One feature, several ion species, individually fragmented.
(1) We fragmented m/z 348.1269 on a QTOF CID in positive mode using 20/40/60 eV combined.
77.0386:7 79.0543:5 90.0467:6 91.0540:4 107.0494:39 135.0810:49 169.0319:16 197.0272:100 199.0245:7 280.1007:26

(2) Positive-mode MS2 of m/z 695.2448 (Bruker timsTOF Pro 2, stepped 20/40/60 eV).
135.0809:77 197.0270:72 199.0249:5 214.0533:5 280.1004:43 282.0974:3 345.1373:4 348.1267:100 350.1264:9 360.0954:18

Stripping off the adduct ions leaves 347.1196 from 348.1269 as [M+H]+; 347.1188 from 695.2448 as [2M+H]+.
FORMULA: C18H21NO4S
FRAGMENTS: from the [2M+H]+ precursor, 348.1267 C18H22NO4S+, 280.1004 C14H18NO3S+, 214.0533 C9H12NO3S+, 197.0270 C9H9O3S+, 135.0809 C9H11O+
NAME: 2-(furan-2-yl)-1-(5-methanesulfonyl-2-methylbenzoyl)piperidine
SMILES: Cc1ccc(S(C)(=O)=O)cc1C(=O)N1CCCCC1c1ccco1
